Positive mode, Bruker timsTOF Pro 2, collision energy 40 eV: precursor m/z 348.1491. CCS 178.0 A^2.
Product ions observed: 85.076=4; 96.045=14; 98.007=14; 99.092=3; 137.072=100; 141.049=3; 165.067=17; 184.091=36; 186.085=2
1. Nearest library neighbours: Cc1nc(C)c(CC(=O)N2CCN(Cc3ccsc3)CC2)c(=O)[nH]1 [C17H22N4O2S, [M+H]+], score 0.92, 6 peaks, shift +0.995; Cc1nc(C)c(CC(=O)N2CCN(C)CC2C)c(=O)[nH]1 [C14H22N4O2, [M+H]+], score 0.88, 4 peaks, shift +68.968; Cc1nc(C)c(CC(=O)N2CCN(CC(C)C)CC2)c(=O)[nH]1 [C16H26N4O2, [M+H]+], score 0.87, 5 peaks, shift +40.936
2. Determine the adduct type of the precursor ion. [M+H]+
3. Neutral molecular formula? C16H21N5O2S
4. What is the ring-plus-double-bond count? 9
5. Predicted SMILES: Cc1nc(C)c(CC(=O)N2CCN(Cc3cscn3)CC2)c(=O)[nH]1
